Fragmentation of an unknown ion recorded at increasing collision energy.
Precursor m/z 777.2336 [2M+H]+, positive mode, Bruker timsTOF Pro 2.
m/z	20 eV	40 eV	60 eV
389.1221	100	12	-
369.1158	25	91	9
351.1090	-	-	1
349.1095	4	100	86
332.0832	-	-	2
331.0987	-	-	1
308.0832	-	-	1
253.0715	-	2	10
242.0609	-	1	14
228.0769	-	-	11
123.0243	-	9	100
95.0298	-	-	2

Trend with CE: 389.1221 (C19H16F3N4O2+) dominant early, 123.0243 (C7H4FO+) dominant late.
1. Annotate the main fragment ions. 389.1221 C19H16F3N4O2+, 369.1158 C19H15F2N4O2+, 349.1095 C19H14FN4O2+, 228.0769 C12H10N3O2+, 123.0243 C7H4FO+
2. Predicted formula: C19H15F3N4O2
3. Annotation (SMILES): Cc1[nH]nc(C(F)F)c1NC(=O)c1cccc(NC(=O)c2ccc(F)cc2)c1
